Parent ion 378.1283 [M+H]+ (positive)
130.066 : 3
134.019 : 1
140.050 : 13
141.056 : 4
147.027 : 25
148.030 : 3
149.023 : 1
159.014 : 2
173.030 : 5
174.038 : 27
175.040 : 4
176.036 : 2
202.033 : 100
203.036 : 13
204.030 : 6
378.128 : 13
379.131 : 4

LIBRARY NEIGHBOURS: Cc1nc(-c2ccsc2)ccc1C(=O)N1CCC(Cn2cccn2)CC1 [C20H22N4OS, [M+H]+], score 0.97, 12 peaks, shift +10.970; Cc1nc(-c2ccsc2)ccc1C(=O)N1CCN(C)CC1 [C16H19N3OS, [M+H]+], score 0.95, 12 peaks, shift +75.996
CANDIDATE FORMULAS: C11H26ClFN5O2PS (-1.9 ppm), C11H24ClN3O9 (+2.4 ppm), C21H19N3O2S (+3.3 ppm), C10H21F2N5O6S (+7.9 ppm); 114 CHNOPSFCl formulas within 10 ppm
FORMULA: C21H19N3O2S
SMILES: Cc1nc(-c2cccs2)ccc1C(=O)Nc1ccccc1N1CCCC1=O
INSTRUMENT: Bruker timsTOF Pro 2
COLLISION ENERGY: stepped 20/40/60 eV
CCS: 193.8
